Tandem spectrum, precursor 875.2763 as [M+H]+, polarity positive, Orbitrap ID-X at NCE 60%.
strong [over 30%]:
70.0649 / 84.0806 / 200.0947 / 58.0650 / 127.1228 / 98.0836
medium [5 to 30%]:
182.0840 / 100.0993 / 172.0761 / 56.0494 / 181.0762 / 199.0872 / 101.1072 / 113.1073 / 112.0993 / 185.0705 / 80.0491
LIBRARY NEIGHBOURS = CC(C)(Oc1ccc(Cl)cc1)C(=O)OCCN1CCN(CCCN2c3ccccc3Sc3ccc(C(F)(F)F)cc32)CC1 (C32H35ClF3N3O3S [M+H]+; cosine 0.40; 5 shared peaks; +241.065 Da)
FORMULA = C47H44ClFN6O6S
FRAGMENTS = 84.0806 C5H10N+, 70.0649 C4H8N+, 58.0650 C3H8N+
CLASS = Phenylpropanoic acids
SMILES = COc1ccccc1-c1nccc(COc2ccccc2CC(Oc2ncnc3sc(-c4ccc(F)cc4)c(-c4ccc(OCCN5CCN(C)CC5)c(Cl)c4C)c23)C(=O)O)n1
